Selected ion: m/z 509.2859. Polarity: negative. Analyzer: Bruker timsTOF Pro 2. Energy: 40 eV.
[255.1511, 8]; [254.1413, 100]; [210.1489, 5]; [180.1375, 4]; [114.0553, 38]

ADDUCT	[2M-H]-
FORMULA	C13H21NO4
PRECURSOR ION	C26H41N2O8-
SMILES	O=C(O)C1CCN(C(=O)CCC2CCOCC2)C1
